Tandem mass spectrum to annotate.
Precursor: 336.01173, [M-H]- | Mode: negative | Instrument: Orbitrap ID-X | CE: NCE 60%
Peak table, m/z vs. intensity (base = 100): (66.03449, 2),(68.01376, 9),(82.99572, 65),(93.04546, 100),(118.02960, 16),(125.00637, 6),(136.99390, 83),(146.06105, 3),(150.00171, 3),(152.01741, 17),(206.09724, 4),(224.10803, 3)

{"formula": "C13H11N3O4S2", "smiles": "CN1C(C(=O)Nc2ccccn2)=C(O)c2sccc2S1(=O)=O", "name": "tenoxicam"}
